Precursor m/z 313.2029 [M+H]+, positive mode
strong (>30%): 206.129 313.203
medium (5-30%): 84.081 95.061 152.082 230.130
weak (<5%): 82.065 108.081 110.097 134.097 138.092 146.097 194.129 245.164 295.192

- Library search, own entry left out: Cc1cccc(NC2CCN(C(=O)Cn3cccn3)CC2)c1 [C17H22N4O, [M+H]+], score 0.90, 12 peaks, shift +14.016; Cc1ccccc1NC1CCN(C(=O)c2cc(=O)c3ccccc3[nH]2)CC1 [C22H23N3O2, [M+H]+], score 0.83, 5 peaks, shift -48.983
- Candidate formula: C18H24N4O
- Notable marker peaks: 84.081 = tetrahydropyridinium (piperidine type)
- Structure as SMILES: C1CN(C(=O)C(C)n2cccn2)CCC1Nc1cccc(C)c1
- Record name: 1-{4-[(3-methylphenyl)amino]piperidin-1-yl}-2-(1H-pyrazol-1-yl)propan-1-one
- Instrument: Bruker timsTOF Pro 2
- Which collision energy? 20 eV
- Collision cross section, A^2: 173.1
